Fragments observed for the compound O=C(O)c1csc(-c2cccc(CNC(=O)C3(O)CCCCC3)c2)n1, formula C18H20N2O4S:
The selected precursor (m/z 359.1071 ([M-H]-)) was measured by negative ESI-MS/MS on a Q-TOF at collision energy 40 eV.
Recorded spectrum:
mz,intensity
97.0659,41
102.0348,90
131.0612,17
174.0382,18
189.0492,18
257.1299,100
275.0985,34
315.1171,24
CCS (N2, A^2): 183.4
